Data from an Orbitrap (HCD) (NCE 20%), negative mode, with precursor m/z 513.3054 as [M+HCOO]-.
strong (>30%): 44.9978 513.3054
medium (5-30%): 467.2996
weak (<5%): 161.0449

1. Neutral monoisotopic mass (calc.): 468.3087
2. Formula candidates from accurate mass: C23H36N10O (-0.3 ppm), C26H44O7 (-3.2 ppm), C22H48N2O4S2 (+3.5 ppm); 37 CHNOPSFCl formulas within 5 ppm
3. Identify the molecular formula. C26H44O7
4. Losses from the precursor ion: CH2O2 (formic acid from the adduct) to 467.2996
5. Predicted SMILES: CC1(O)CC23CCC4C(C)(C)C(OC5OC(CO)C(O)C(O)C5O)CCC4(C)C2CCC1C3
6. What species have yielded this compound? Smallanthus macvaughii
